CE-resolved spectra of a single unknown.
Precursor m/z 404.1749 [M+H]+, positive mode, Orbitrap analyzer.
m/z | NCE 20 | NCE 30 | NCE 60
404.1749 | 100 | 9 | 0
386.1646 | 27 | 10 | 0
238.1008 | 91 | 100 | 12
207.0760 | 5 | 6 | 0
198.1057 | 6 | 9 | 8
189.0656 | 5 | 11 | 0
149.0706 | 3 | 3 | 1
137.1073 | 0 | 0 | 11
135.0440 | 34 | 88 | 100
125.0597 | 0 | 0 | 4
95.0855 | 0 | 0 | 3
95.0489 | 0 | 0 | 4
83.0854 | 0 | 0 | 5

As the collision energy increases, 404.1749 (C19H26N5O3S+) gives way to 135.0440 (C8H7O2+) as the dominant ion.
FRAGMENTS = 386.1646 C19H24N5O2S+; 238.1008 C11H16N3OS+; 189.0656 C10H9N2O2+; 135.0440 C8H7O2+
FORMULA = C19H25N5O3S
SMILES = COc1ccc(C(=O)NNC(=O)CSc2nnc(C3CCCCC3)n2C)cc1
